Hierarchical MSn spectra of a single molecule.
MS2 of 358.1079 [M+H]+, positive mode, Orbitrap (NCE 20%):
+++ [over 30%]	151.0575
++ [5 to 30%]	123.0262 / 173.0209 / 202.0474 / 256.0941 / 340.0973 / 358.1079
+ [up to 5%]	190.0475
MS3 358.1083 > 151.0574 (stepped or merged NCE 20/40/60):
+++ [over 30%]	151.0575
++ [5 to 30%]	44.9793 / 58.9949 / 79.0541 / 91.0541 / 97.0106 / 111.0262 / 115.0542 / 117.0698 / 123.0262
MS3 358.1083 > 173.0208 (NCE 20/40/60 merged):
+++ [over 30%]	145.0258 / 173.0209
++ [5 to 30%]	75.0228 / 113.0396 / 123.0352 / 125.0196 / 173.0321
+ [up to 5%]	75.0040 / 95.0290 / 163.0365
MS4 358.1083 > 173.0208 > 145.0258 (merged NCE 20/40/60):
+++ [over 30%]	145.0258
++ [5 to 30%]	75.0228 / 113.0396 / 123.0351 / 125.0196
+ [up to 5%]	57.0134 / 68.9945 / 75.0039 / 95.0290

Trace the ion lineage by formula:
C17H19F3NO2S+ -(C8H8F3NO2)-> C9H11S+
C17H19F3NO2S+ -(C9H15NOS)-> C8H4F3O+ -(CO)-> C7H4F3+
{"formula": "C17H18F3NO2S", "smiles": "O=C(NCCC(CCO)c1ccsc1)c1cccc(C(F)(F)F)c1"}
